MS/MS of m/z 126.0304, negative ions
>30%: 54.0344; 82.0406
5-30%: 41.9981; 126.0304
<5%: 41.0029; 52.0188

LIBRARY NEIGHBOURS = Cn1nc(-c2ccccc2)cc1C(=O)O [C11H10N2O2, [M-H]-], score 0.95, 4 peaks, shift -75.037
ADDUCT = [M-H]-
FORMULA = C4H5N3O2
RDBE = 4
SMILES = Cn1nncc1C(=O)O
INSTRUMENT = Orbitrap ID-X
COLLISION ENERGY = merged NCE 15/20/60
